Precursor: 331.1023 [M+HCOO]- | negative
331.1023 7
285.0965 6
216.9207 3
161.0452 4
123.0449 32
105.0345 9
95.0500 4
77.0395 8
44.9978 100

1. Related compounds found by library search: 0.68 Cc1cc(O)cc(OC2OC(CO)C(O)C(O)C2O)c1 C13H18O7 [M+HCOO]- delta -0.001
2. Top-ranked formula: C13H18O7
3. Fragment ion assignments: 123.0449 C7H7O2-; 105.0345 C7H5O-; 44.9978 CHO2-
4. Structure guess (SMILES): OCc1ccc(OC2OC(CO)C(O)C(O)C2O)cc1
5. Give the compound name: Gastrodin
6. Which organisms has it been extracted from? Gastrodia elata, Gymnadenia conopsea, Anoectochilus formosanus, among others
7. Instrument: Orbitrap ID-X, MSn scans merged into one pseudo-MS2
8. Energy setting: merged NCE 15/20/40/60
